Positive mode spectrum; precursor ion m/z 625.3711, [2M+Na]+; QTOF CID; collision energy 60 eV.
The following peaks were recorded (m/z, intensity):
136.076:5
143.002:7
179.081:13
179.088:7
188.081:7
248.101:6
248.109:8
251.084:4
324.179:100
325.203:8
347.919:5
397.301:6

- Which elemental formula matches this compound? C16H23N5O
- Which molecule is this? 2-(5-methyl-1H-1,2,4-triazol-3-yl)-1-[1-(propan-2-yl)-1H-pyrrole-2-carbonyl]piperidine
- Predicted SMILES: N1(C(=O)c2cccn2C(C)C)CCCCC1c1n[nH]c(C)n1
